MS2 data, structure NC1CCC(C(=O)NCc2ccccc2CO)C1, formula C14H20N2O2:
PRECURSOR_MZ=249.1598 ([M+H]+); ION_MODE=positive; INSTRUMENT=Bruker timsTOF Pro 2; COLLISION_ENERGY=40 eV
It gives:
intense [30-100%]: [93.0700 120.0811 91.0542 118.0652 77.0387 112.0759]
moderate [5-30%]: [67.0543 121.0650 69.0699 84.0810 146.0601 214.1229]
Ion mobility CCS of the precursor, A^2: 161.0
